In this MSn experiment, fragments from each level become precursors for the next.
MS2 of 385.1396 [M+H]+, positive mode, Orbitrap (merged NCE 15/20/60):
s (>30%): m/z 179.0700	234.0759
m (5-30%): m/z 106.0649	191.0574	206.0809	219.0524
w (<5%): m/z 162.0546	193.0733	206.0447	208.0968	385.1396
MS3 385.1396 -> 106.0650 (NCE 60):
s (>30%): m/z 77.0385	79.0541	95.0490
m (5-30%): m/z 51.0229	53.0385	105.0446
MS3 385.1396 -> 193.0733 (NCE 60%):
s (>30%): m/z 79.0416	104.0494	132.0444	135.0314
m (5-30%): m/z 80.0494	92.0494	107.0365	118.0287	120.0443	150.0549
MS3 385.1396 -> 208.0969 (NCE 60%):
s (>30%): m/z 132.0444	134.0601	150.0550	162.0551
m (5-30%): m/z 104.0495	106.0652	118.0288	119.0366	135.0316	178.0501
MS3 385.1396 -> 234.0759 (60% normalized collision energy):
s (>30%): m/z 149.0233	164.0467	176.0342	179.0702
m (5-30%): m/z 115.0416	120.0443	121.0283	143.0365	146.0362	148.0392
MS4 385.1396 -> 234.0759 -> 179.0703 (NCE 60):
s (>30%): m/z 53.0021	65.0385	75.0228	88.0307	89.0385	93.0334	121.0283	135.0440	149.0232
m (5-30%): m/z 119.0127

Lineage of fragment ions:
C20H21N2O6+ -(C13H13NO6)-> C7H8N+
C20H21N2O6+ -(C10H10NO3)-> C10H11NO3+
C20H21N2O6+ -(C9H7NO3)-> C11H14NO3+
C20H21N2O6+ -(C8H9NO2)-> C12H12NO4+ -(C2HNO)-> C10H11O3+
Formula: C20H20N2O6
Smiles: COc1cc2cc(C(=O)NC(C(=O)O)c3ccccc3)[nH]c2c(OC)c1OC
